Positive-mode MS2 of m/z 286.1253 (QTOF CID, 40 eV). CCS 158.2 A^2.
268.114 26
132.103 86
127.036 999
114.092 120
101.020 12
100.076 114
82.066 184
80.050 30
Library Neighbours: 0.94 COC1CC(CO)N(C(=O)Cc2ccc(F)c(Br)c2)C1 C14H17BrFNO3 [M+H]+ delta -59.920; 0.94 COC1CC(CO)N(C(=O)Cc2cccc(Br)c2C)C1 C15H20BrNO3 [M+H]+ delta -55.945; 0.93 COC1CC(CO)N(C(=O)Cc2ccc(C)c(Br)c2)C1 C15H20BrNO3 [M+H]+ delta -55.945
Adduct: [M+H]+
Neutral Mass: 285.1176
Candidate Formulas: C9H23N3O3S2 (-0.2 ppm), C14H17F2NO3 (+1.3 ppm), C9H20FN3O4S (+7.6 ppm), C20H15NO (+9.3 ppm); 25 CHNOPSFCl formulas within 10 ppm
Formula: C14H17F2NO3
Precursor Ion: C14H18F2NO3+
Smiles: Fc1cccc(F)c1CC(=O)N1CC(OC)CC1CO
